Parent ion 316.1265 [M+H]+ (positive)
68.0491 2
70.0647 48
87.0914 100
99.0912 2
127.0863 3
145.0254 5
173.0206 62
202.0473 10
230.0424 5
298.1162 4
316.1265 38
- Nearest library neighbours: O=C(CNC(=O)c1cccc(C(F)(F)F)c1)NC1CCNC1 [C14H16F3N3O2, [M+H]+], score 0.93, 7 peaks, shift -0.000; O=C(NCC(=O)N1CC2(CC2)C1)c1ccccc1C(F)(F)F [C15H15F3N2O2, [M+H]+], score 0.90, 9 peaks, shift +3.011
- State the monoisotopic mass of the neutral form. 315.1195
- Identify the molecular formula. C14H16F3N3O2
- What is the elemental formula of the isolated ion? C14H17F3N3O2+
- Give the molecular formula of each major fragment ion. 173.0206 C8H4F3O+; 87.0914 C4H11N2+; 70.0647 C4H8N+
- Class-specific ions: 70.0647 = pyrrolinium (proline/pyrrolidine immonium)
- IHD? 7
- Annotation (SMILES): NC1CCN(C(=O)CNC(=O)c2cccc(C(F)(F)F)c2)C1
- MS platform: Orbitrap ID-X
- Which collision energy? NCE 20/30/60 merged
